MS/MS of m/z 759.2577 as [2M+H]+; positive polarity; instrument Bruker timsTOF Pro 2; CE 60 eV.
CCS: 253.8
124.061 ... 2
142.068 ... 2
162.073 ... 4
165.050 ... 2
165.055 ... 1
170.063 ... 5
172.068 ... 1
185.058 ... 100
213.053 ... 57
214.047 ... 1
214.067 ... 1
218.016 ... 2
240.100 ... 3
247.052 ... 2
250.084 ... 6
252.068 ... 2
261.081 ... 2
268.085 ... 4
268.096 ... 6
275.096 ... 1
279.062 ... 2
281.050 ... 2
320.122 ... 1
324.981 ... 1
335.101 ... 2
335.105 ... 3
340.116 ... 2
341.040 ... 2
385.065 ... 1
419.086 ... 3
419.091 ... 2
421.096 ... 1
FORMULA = C17H16F3N5O2
RDBE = 11
GROUPS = amide; benzene ring; trifluoromethyl
SMILES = NC(=O)c1cn(C2CN(C(=O)C3(c4cccc(C(F)(F)F)c4)CC3)C2)nn1
